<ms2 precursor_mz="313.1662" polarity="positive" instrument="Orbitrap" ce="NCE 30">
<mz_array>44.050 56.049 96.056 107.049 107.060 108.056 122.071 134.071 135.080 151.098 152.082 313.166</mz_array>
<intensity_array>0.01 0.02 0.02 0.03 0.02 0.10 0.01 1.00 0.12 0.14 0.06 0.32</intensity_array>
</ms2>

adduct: [M+H]+
formula: C17H20N4O2
smiles: c1cc(OCC)ccc1CC(=O)NC1CN(c2cnccn2)C1
name: 2-(4-ethoxyphenyl)-N-[1-(pyrazin-2-yl)azetidin-3-yl]acetamide
